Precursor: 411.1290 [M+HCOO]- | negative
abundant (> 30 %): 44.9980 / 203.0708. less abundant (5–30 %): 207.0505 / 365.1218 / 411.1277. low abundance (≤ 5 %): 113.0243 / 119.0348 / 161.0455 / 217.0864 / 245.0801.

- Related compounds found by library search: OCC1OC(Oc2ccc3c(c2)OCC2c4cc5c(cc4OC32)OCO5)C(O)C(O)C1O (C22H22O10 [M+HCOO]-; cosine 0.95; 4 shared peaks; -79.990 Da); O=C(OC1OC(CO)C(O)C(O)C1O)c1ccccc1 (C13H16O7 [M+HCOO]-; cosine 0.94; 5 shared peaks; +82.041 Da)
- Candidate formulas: C18H22O8 (-1.8 ppm), C14H21ClF6N2 (+2.9 ppm), C20H16F2N4O (+4.3 ppm); 49 CHNOPSFCl formulas within 5 ppm
- Anyone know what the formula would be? C18H22O8
- Deduce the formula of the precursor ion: C19H23O10-
- Chemotaxonomic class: Carbohydrates and carbohydrate conjugates
- What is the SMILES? C=C(C)C1Cc2cc(C(=O)OC3OC(CO)C(O)C(O)C3O)ccc2O1
- Instrument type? Orbitrap ID-X
- Energy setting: 15% (normalized)
